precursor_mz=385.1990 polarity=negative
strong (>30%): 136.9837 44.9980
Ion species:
[M-H]-
Formula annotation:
C19H26N6O3
Q: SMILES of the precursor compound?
C1COCCN1c1ccc(NC(=O)NC2CCCOC2c2cnn(C)c2)cn1
MS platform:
Orbitrap ID-X
Collision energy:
NCE 60%
